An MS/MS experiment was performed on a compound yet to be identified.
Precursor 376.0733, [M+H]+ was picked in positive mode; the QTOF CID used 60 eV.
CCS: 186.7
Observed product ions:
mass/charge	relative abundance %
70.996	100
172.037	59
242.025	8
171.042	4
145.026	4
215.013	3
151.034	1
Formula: C18H12F3N3OS
Smiles: Cc1ccn(Cc2csc(-c3ccc(C(F)(F)F)cc3)n2)c(=O)c1C#N
